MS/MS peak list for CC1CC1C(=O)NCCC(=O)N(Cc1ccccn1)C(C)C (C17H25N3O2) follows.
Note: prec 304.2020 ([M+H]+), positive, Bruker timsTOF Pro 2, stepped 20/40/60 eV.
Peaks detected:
151.1239=100
83.0495=47
92.0502=33
109.0768=31
154.0872=22
304.2024=21
205.1344=9
112.0766=5
Ion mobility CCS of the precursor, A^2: 169.5
